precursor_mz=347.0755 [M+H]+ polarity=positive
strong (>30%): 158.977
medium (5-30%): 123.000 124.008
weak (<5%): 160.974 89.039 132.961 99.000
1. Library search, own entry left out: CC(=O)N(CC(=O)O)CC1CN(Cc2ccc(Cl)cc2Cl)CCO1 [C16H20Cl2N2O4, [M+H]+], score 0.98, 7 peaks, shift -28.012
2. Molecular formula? C15H20Cl2N2OS
3. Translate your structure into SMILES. c1c(Cl)cc(Cl)cc1CN1CCC(NC(=O)CSC)CC1
4. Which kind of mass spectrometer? Bruker timsTOF Pro 2
5. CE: 60 eV
